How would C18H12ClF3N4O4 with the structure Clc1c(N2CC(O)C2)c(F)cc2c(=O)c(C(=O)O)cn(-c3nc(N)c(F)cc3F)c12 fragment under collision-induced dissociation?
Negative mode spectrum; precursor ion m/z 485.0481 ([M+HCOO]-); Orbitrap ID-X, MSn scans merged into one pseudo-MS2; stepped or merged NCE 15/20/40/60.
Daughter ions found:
strong (>30%): 213.046 293.012 339.068 439.041
medium (5-30%): 171.036 257.036 268.032 281.039 295.042 301.052 319.062 375.045 383.058 403.064 419.034
